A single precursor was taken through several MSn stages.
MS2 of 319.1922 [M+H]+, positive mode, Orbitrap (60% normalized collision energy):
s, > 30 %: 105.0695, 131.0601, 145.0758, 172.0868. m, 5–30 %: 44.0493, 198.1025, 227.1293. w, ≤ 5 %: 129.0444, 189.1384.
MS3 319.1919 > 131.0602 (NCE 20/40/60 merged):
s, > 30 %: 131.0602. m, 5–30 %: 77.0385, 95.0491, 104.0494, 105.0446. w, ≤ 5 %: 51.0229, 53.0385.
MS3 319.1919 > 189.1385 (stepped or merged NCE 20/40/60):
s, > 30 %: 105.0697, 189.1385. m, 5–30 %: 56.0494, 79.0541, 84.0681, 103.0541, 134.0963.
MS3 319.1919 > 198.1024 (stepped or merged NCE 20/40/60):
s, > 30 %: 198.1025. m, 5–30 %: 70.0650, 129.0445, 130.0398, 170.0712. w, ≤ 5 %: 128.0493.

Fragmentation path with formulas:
C20H23N4+ -(C12H16N2)-> C8H7N2+
C20H23N4+ -(C8H6N2)-> C12H17N2+
C20H23N4+ -(C8H11N)-> C12H12N3+
1. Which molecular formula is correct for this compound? C20H22N4
2. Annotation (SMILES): c1ccc(CCN2CCN(c3ncnc4ccccc34)CC2)cc1
